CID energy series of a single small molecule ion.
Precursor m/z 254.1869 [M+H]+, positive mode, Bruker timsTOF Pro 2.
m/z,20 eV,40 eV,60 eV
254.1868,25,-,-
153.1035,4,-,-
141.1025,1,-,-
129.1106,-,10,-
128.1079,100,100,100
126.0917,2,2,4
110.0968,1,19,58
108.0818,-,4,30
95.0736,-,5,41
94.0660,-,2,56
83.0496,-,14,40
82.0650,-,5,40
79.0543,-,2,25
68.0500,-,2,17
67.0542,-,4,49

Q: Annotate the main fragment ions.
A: 128.1079 C7H14NO+; 110.0968 C7H12N+; 108.0818 C7H10N+; 95.0736 C6H9N+; 94.0660 C6H8N+; 83.0496 C5H7O+; 82.0650 C5H8N+; 79.0543 C6H7+
Q: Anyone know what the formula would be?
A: C13H23N3O2
Q: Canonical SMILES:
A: CC(C)(C)c1nc(CN2CCC(CO)CC2)no1
